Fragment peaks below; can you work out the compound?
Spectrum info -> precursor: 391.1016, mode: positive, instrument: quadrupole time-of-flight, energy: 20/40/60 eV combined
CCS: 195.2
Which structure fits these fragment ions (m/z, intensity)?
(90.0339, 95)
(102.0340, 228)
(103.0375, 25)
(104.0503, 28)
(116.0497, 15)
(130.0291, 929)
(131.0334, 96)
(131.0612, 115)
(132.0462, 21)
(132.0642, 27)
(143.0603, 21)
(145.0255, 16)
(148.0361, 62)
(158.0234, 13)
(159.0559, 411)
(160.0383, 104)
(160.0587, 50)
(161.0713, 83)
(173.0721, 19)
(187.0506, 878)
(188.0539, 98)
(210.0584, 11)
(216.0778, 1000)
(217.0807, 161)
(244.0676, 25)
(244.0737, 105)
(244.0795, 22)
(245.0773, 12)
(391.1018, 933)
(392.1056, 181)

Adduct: [M+H]+
Neutral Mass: 390.0940
Precursor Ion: C18H14F3N4O3+
Fragments: 187.0506 C10H7N2O2+; 159.0559 C9H7N2O+; 130.0291 C8H4NO+
Formula: C18H13F3N4O3
Rdbe: 13
Groups: amide; benzene ring; aryl fluoride
Smiles: Cn1nc(C(=O)NCC(=O)Nc2ccc(F)c(F)c2F)c2ccccc2c1=O
Name: 2-[(3-methyl-4-oxo-3,4-dihydrophthalazin-1-yl)formamido]-N-(2,3,4-trifluorophenyl)acetamide
